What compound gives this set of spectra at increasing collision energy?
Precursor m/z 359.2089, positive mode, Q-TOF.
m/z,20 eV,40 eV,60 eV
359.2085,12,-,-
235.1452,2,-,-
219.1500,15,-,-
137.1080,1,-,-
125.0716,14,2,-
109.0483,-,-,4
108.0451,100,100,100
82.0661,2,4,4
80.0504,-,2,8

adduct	[M+H]+
fragments	219.1500 C13H19N2O+, 125.0716 C6H9N2O+, 108.0451 C6H6NO+
formula	C19H26N4O3
smiles	Cn1ccc(C(=O)NC2(c3noc(C4CCCO4)n3)CCCCCC2)c1
